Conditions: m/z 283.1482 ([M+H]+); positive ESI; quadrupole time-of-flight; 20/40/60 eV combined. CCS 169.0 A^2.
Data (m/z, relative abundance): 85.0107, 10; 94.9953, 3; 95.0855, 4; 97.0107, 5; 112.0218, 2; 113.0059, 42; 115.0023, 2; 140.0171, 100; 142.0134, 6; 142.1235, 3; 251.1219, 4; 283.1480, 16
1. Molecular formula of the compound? C14H22N2O2S
2. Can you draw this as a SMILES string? COC1CCCCCC1NCc1cc(C(N)=O)cs1
